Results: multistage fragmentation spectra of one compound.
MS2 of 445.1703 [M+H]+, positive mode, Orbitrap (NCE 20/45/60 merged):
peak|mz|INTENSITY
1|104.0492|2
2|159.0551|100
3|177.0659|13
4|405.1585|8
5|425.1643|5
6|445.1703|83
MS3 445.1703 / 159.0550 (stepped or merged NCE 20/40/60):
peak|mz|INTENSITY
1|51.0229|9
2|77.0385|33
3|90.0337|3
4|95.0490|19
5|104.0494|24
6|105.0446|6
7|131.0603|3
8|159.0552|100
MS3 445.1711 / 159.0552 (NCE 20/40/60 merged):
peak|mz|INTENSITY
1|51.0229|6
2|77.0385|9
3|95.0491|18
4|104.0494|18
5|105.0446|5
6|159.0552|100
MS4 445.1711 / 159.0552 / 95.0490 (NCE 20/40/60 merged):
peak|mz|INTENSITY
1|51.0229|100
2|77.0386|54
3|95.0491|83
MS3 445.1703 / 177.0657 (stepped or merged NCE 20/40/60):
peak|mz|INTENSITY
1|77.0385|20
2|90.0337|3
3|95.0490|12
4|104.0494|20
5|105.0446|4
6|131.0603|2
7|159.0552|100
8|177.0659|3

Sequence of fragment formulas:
C20H20F3N8O+, minus C11H13F3N6 gives C9H7N2O+, minus C3N2 gives C6H7O+
1. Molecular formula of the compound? C20H19F3N8O
2. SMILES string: C1CCN(C(=O)c2nn(C)c3ccccc23)CCN1c1ccc2nnc(C(F)(F)F)n2n1
